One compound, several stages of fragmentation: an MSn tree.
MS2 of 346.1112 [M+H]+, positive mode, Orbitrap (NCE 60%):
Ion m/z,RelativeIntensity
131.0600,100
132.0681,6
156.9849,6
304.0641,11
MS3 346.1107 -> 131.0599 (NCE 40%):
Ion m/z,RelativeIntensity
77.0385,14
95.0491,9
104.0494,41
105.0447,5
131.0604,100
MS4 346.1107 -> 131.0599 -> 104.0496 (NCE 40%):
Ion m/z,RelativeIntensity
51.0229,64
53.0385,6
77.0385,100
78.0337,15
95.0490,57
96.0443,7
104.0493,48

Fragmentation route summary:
C18H18ClFN3O+ -(C10H11ClFNO)-> C8H7N2+ -(CHN)-> C7H6N+
Question: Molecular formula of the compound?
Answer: C18H17ClFN3O
Question: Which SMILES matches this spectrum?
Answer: CC(C)n1cnc2cc(CNC(=O)c3c(F)cccc3Cl)ccc21
Question: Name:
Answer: 2-CHLORO-6-FLUORO-N-{[1-(PROPAN-2-YL)-1H-1,3-BENZODIAZOL-5-YL]METHYL}BENZAMIDE
